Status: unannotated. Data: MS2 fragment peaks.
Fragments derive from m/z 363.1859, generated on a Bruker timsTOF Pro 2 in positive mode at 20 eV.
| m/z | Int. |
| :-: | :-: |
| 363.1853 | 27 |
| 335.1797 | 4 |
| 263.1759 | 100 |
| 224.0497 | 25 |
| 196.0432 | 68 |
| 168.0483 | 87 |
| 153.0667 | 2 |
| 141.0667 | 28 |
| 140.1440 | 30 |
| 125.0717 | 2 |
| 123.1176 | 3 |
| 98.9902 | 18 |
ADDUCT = [M+H]+
FORMULA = C18H26N4O2S
SMILES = Cc1nnsc1C(=O)N1CCCC1C(=O)N1CCCC1C1CCCC1
